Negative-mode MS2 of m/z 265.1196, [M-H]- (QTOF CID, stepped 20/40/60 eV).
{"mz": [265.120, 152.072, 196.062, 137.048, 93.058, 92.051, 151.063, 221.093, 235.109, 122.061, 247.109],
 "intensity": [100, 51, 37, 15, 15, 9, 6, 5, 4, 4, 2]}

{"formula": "C13H18N2O4", "smiles": "COC(=O)c1c(C)[nH]c(C(=O)N2CCOCC2)c1C"}
